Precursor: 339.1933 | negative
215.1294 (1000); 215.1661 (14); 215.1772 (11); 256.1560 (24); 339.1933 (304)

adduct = [M-H]-
formula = C18H24N6O
rdbe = 10
groups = amide, nitrile, pyrazole, pyrimidine
name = N-[1-(4,6-dimethylpyrimidin-2-yl)-4-cyanopyrazol-5-yl]-2-propylpentanamide
smiles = CCCC(CCC)C(=O)Nc1c(C#N)cnn1-c1nc(C)cc(C)n1
instrument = Orbitrap ID-X
collision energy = 20% (normalized)
